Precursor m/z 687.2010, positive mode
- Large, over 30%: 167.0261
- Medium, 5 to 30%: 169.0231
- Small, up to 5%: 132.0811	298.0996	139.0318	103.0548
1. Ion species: [2M+H]+
2. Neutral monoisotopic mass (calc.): 343.0975
3. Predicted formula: C19H18ClNO3
4. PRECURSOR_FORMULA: C38H37Cl2N2O6+
5. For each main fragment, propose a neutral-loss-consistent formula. 167.0261 C9H8ClO+
6. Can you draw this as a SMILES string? Cc1cc(Cl)c(C(=O)N2CCC(C(=O)O)c3ccccc32)cc1C
7. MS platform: Bruker timsTOF Pro 2
8. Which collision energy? 60 eV
9. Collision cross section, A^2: 239.7
